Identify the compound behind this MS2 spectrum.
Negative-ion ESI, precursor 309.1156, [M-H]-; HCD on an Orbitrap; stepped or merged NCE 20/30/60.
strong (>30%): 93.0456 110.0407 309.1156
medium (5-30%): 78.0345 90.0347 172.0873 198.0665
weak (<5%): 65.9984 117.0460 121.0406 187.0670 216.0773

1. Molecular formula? C17H15FN4O
2. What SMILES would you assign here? CCc1c(C(=O)Nc2cccc(F)c2)cnn1-c1ccccn1
